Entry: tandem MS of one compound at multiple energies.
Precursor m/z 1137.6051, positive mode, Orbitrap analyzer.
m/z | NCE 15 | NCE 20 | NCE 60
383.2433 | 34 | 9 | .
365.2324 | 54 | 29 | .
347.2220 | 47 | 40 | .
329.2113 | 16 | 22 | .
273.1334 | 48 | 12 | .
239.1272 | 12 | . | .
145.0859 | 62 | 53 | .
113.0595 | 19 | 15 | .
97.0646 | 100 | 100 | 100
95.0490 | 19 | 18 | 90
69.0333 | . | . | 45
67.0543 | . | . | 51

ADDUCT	[M+H]+
FRAGMENTS	383.2433 C21H35O6+, 365.2324 C21H33O5+, 347.2220 C21H31O4+, 329.2113 C21H29O3+, 239.1272 C13H19O4+, 69.0333 C4H5O+, 67.0543 C5H7+
FORMULA	C55H92O24
CLASS	Lipids and lipid-like molecules > Steroids and steroid derivatives > Steroidal glycosides
NP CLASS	Terpenoids; Steroids
SMILES	CC1OC(OC2CCC3(C)C(=CCC4(O)C3C(O)C(O)C3(C)C(C(C)O)CCC43O)C2)CC(OC)C1OC1CC(OC)C(OC2CC(OC)C(OC3OC(C)C(OC4OC(CO)C(O)C(O)C4O)C(OC)C3O)C(C)O2)C(C)O1
REPORTED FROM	Hoya carnosa
